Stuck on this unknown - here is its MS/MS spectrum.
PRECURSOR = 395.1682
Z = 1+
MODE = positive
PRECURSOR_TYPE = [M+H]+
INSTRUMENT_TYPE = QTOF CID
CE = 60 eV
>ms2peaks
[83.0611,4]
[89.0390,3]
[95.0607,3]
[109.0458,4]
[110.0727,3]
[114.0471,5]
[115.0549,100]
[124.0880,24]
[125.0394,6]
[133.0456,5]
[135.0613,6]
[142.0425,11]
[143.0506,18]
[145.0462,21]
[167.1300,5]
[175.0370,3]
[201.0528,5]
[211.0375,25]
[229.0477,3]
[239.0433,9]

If [M+H]+ is correct, the neutral compound is 395.1682 - 1.0073 = 394.1609 Da.
Elemental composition C19H21F3N4O2 (-1.9 ppm, RDBE 10), picked from 121 formulas within 10 ppm.
Fragment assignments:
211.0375 C11H6F3O+, loss of C8H16N4O
201.0528 C10H8F3O+, loss of C9H14N4O
175.0370 C8H6F3O+, loss of C11H16N4O
145.0462 C7H7F2O+, loss of C12H15FN4O
125.0394 C7H6FO+, loss of C12H16F2N4O
95.0607 C5H7N2+, loss of C14H15F3N2O2
83.0611 C4H7N2+, loss of C15H15F3N2O2
Matched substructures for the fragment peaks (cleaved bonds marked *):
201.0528 *C1CC1c1ccc(OC(F)(F)F)cc1
175.0370 *C(*)c1ccc(OC(F)(F)F)cc1
83.0611 *c1cnn(C)c1
Answer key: 1-(1-methyl-1H-pyrazol-4-yl)-4-[(1R,2R)-2-[4-(trifluoromethoxy)phenyl]cyclopropanecarbonyl]piperazine (C19H21F3N4O2); SMILES Cn1cc(N2CCN(C(=O)C3CC3c3ccc(OC(F)(F)F)cc3)CC2)cn1
